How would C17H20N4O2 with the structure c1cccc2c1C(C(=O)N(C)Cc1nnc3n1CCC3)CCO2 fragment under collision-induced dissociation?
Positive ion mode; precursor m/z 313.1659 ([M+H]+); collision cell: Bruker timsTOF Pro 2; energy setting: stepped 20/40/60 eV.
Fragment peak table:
LARGE: m/z 110.072 [C5H8N3+] / 153.115 [C7H13N4+] / 313.166 [C17H21N4O2+]
MEDIUM: m/z 105.071 [C8H9+] / 133.066 [C9H9O+]
SMALL: m/z 77.040 [C6H5+] / 79.055 [C6H7+] / 82.041 [C3H4N3+] / 103.055 [C8H7+] / 122.072 [C6H8N3+]
